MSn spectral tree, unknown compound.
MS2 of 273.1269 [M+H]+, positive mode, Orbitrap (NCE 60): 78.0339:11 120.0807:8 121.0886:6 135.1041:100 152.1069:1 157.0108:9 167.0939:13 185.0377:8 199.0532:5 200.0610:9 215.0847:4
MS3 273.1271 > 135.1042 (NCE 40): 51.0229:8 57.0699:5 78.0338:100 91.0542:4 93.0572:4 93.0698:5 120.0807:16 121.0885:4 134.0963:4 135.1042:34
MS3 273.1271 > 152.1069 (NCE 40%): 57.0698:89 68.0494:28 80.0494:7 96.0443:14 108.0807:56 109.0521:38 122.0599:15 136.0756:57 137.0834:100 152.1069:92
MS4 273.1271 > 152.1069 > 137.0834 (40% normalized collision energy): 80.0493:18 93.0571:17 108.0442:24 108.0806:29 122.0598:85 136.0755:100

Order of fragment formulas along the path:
C12H21N2O3S+ -(C3H8NO3S)-> C9H13N+
{"formula": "C12H20N2O3S", "smiles": "N(CC(C)O)S(=O)(=O)c1ccc(C(C)(C)C)nc1"}
